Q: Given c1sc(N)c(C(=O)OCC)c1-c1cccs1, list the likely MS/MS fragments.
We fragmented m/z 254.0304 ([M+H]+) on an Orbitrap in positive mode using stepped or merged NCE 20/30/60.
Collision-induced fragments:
big peaks [> 30 %]:
152.983, 207.988 [C9H6NOS2+], 225.999 [C9H8NO2S2+], 254.030 [C11H12NO2S2+]
mid-size peaks [5–30 %]:
95.990 [C4H2NS+], 97.011, 109.011 [C6H5S+], 121.011, 136.022, 140.983, 179.994 [C8H6NS2+], 180.978 [C8H5OS2+], 181.001 [C8H7NS2+]
